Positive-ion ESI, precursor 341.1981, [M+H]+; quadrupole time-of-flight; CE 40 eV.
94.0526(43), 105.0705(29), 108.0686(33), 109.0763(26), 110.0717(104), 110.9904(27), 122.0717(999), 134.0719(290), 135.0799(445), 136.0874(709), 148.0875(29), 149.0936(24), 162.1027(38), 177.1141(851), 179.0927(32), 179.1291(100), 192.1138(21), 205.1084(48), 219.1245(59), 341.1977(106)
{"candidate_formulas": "C11H26ClFN8O (+1.8 ppm), C19H24N4O2 (+2.6 ppm), C9H22F2N10O2 (+3.8 ppm), C14H25ClN8 (+5.2 ppm), C18H28O6 (+6.6 ppm); 37 CHNOPSFCl formulas within 10 ppm", "formula": "C19H24N4O2", "precursor_ion": "C19H25N4O2+", "groups": "amide; benzene ring; piperazine; pyrimidine", "smiles": "Cc1cc(C)cc(OCC(=O)N2CCN(c3ccnc(C)n3)CC2)c1"}
